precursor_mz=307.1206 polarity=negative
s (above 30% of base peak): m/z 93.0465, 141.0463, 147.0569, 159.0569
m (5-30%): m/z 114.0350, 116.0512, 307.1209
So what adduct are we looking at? [M-H]-
Monoisotopic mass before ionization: 308.1273
Which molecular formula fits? C17H16N4O2
What's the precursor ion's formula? C17H15N4O2-
What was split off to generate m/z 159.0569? C8H8N2O
Connectivity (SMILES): O=C(CCNC(=O)c1cccc2cc[nH]c12)Nc1ccncc1
Which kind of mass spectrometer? Bruker timsTOF Pro 2
Which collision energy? stepped 20/40/60 eV
Collision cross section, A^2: 170.5
